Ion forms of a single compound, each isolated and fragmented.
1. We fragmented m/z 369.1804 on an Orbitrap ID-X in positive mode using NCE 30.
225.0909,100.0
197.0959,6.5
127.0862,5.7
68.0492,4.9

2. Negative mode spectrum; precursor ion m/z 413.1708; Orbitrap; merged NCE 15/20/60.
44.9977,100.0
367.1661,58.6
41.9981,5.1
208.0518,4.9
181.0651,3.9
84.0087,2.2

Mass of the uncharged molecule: 368.1731 from 369.1804 as [M+H]+; 368.1726 from 413.1708 as [M+HCOO]-.
1. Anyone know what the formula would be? C21H24N2O4
2. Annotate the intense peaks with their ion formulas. from the [M+HCOO]- precursor, 367.1661 C21H23N2O4-, 208.0518 C14H8O2-, 181.0651 C13H9O-, 41.9981 CNO-
3. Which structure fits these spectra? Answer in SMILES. COc1ccc(-c2ccccc2C)c(C(=O)N2CC(O)C(CC(N)=O)C2)c1
4. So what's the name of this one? rac-2-[(3R,4S)-4-hydroxy-1-{4-methoxy-2'-methyl-[1,1'-biphenyl]-2-carbonyl}pyrrolidin-3-yl]acetamide
